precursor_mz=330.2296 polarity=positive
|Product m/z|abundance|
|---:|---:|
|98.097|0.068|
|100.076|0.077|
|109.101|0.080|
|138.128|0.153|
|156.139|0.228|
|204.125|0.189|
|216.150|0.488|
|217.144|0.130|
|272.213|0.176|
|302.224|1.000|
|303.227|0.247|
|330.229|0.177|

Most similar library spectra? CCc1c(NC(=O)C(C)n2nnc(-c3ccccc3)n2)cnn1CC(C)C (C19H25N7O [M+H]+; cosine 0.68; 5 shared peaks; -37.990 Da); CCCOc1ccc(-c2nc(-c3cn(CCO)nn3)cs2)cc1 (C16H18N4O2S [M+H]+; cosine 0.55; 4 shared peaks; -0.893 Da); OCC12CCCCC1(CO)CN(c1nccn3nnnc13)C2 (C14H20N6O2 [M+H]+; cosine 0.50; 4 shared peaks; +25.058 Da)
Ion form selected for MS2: [M+H]+
Formula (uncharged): C18H27N5O
Assign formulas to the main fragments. 204.125 C10H14N5+, 156.139 C9H18NO+, 138.128 C9H16N+
Q: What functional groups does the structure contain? secondary amine; benzene ring
Give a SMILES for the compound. Cc1cccc(C)c1-n1nnnc1CNC1CC(C)(C)OC1(C)C
Instrument: Bruker timsTOF Pro 2
CE: 20 eV
CCS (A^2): 178.3
